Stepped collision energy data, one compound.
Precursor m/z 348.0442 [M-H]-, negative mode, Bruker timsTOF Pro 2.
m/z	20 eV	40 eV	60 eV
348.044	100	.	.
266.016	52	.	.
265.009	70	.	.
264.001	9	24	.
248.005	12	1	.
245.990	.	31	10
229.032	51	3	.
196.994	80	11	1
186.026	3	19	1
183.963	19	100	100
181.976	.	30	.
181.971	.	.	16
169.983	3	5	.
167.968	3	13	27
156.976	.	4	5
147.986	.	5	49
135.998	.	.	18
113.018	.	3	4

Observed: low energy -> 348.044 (C13H11ClN7OS-) base peak; high energy -> 183.963 (C7H3ClNOS-) base peak.
Formula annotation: C13H12ClN7OS. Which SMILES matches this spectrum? c1(C(=O)Nc2cc(Cl)ccc2Sc2nnnn2C)ccnn1C.
